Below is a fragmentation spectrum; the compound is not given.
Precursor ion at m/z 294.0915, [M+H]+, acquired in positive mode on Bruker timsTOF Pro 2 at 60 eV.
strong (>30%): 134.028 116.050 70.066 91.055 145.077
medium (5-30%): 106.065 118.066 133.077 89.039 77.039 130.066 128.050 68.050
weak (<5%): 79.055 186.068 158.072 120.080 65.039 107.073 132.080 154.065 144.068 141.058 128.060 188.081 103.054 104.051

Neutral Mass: 293.0834
Precursor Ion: C13H16N3O3S+
Fragments: 145.077 C9H9N2+, 134.028 C4H8NO2S+, 133.077 C8H9N2+, 91.055 C7H7+, 70.066 C4H8N+
Diagnostic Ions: 77.039 = phenyl
Formula: C13H15N3O3S
Rdbe: 8
Groups: sulfonamide, benzene ring
Smiles: Cc1ccccc1-c1noc(CN2CCCS2(=O)=O)n1
